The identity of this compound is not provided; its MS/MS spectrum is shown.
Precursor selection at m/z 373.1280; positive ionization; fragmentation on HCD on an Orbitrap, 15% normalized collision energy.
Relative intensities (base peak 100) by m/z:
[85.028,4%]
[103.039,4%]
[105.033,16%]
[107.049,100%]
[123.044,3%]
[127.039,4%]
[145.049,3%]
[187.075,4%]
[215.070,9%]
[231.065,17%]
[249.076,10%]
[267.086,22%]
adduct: [M+H-H2O]+
formula: C20H22O8
groups: ester; alcohol; glycoside; benzene ring
smiles: O=C(OCC1OC(Oc2ccccc2CO)C(O)C(O)C1O)c1ccccc1
name: Populin
main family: Salicaceae
